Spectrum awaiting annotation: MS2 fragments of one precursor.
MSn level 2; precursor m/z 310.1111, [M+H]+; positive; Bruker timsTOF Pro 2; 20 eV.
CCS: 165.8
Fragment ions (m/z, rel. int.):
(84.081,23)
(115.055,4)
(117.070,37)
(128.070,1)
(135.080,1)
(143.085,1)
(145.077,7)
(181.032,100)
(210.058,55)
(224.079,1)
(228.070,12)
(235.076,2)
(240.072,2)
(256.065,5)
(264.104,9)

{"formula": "C15H19NO4S", "groups": "carboxylic acid; sulfonamide; benzene ring", "smiles": "c1cc2c(cc1S(=O)(=O)N(CC(=O)O)C1CCC1)CCC2"}
